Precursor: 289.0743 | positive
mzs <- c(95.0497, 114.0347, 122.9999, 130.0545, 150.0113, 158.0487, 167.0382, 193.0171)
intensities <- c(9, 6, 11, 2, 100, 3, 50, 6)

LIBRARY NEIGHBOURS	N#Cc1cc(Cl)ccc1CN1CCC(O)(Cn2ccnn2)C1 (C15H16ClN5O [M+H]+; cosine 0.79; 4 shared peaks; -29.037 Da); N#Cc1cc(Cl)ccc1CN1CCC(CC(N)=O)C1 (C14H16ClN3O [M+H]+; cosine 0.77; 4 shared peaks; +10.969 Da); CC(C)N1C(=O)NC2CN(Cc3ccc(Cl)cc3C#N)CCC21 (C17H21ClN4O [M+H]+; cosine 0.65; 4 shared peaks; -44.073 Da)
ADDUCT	[M+H]+
NEUTRAL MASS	288.0666
CANDIDATE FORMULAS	C15H13ClN2O2 (+1.6 ppm), C13H17FO2S2 (+5.6 ppm), C11H19Cl2FO3 (-8.7 ppm); 51 CHNOPSFCl formulas within 10 ppm
FORMULA	C15H13ClN2O2
FRAGMENTS	167.0382 C8H8ClN2+; 150.0113 C8H5ClN+; 122.9999 C7H4Cl+
SMILES	N#Cc1cc(Cl)ccc1CN1C(=O)CC2(CCC2)C1=O
NAME	5-chloro-2-({5,7-dioxo-6-azaspiro[3.4]octan-6-yl}methyl)benzonitrile
INSTRUMENT	Bruker timsTOF Pro 2
COLLISION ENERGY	40 eV
CCS	162.5
